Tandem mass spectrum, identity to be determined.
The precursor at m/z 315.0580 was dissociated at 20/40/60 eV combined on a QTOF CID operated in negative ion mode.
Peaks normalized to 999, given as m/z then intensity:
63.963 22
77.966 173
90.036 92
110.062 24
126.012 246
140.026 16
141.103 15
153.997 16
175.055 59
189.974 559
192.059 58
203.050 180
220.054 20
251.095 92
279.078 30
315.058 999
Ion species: [M-H]-. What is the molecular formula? C13H17ClN2O3S. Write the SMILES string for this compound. CNC(=O)C1(NS(=O)(=O)c2ccccc2Cl)CCCC1.
